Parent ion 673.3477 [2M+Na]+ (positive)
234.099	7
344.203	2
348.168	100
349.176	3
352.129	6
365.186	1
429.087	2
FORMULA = C19H23N3O2
PRECURSOR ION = C38H46N6NaO4+
FRAGMENTS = 348.168 C19H23N3NaO2+, 234.099 C13H13N3Na+
RDBE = 10
SMILES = Cc1ccccc1C1CC1c1nc(CC(=O)NC2CCCC2)no1
NAME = N-cyclopentyl-2-{5-[2-(2-methylphenyl)cyclopropyl]-1,2,4-oxadiazol-3-yl}acetamide
INSTRUMENT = Bruker timsTOF Pro 2
COLLISION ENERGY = 40 eV
CCS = 252.5
